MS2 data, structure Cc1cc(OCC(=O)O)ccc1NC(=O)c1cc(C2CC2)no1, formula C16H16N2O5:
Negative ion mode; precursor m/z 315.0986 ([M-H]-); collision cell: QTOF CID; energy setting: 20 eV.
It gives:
[148.040,54] [150.043,5] [162.056,3] [256.086,4] [257.094,100] [315.100,13]
